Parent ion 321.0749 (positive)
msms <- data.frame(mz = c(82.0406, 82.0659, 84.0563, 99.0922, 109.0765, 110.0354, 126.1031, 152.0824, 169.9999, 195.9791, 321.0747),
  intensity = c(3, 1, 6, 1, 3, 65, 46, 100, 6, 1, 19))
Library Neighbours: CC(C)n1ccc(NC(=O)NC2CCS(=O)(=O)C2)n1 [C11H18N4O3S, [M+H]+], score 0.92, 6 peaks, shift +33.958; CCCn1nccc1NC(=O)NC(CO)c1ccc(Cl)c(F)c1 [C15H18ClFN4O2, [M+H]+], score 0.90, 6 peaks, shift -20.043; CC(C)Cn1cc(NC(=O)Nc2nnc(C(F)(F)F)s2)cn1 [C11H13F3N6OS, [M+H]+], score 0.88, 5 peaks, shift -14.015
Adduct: [M+H]+
Formula: C10H11F3N6OS
Rdbe: 7
Groups: urea; pyrazole; trifluoromethyl
Smiles: CCCn1cc(NC(=O)Nc2nnc(C(F)(F)F)s2)cn1
Name: 3-(1-propyl-1H-pyrazol-4-yl)-1-[5-(trifluoromethyl)-1,3,4-thiadiazol-2-yl]urea
Instrument: Bruker timsTOF Pro 2
Collision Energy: 20/40/60 eV combined
Ccs: 173.5
